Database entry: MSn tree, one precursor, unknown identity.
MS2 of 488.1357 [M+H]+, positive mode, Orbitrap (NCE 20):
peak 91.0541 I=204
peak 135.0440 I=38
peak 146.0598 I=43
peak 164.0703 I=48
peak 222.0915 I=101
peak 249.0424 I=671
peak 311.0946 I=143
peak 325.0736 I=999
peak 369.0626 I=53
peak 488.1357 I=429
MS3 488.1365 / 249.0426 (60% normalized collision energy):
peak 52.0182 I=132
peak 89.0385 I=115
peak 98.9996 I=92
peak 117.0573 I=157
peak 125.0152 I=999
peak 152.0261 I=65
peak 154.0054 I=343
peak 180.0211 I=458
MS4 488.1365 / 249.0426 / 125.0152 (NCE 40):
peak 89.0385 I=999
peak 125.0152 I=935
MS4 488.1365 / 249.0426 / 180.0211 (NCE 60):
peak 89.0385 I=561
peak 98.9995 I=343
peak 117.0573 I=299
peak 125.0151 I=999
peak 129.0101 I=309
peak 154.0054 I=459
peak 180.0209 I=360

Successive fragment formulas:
C27H23ClN3O4+, minus C15H13NO2 gives C12H10ClN2O2+, minus C5H4N2O2 gives C7H6Cl+
Which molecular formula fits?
C27H22ClN3O4
Record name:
Nidufexor
Annotated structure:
C(c1ccc(C(=O)O)cc1)N(Cc1ccccc1)C(=O)c1nn(C)c2c1COc1ccc(Cl)cc1-2
